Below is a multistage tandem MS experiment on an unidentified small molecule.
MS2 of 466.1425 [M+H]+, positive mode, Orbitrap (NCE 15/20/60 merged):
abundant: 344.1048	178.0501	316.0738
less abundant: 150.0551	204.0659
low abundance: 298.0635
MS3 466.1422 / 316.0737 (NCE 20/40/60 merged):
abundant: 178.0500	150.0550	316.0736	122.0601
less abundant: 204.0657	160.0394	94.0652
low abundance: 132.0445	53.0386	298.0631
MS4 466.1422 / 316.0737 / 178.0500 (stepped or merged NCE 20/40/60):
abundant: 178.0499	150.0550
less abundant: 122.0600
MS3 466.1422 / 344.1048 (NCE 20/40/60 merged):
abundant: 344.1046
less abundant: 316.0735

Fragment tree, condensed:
C26H25ClNO5+, minus C9H10O2 gives C17H15ClNO3+, minus C8H7Cl gives C9H8NO3+
C26H25ClNO5+, minus C7H6O2 gives C19H19ClNO3+
- Formula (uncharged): C26H24ClNO5
- Proposed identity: ethyl 4-(1,3-benzodioxol-5-yl)-7-(4-chlorophenyl)-2-methyl-5-oxo-1,4,5,6,7,8-hexahydro-3-quinolinecarboxylate
- Structure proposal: CCOC(=O)C1=C(C)NC2=C(C(=O)CC(c3ccc(Cl)cc3)C2)C1c1ccc2c(c1)OCO2
